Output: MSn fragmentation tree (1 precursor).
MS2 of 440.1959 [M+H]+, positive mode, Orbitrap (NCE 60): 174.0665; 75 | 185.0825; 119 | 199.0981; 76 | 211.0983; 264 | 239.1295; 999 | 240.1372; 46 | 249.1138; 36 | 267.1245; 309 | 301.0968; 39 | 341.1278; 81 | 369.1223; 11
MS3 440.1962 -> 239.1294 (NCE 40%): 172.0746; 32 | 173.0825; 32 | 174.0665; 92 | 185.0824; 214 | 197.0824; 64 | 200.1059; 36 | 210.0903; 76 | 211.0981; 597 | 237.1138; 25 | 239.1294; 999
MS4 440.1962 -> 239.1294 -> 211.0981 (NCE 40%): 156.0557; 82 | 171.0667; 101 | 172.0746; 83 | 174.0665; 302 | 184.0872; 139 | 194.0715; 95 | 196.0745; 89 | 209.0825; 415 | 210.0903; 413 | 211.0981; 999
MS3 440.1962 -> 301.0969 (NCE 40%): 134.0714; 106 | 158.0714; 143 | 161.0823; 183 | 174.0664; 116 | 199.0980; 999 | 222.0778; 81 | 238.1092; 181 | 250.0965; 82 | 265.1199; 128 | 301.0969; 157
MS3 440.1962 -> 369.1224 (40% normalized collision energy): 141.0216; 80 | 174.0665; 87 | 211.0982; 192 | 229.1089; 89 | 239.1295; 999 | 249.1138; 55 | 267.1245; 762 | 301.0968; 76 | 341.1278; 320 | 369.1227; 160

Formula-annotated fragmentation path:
C22H27ClN7O+ -(C8H12ClN3O)-> C14H15N4+ -(C2H4)-> C12H11N4+
C22H27ClN7O+ -(C8H13NO)-> C14H14ClN6+
C22H27ClN7O+ -(C4H9N)-> C18H18ClN6O+
FORMULA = C22H26ClN7O
SMILES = O=C(C1CCCN(c2ccc3[nH]c(C4(n5cc(Cl)cn5)CC4)nc3n2)C1)N1CCCC1
